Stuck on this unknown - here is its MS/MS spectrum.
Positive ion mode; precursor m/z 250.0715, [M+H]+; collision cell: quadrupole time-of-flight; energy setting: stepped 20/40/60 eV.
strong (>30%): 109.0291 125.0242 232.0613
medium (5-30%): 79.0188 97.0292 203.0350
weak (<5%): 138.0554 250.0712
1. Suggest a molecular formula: C12H11NO5
2. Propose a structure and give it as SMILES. Cc1occc1C(=O)NCc1ccc(C(=O)O)o1
